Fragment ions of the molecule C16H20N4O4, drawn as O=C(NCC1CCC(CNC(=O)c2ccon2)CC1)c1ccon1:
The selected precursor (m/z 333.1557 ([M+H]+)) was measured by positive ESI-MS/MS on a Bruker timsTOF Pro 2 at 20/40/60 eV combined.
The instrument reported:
LOW ABUNDANCE (below 5%): 81.071	82.029	315.146
LESS ABUNDANT (5-30%): 113.035	125.035	264.135
ABUNDANT (above 30% of base peak): 96.008	109.102	221.129	333.156
CCS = 173.1
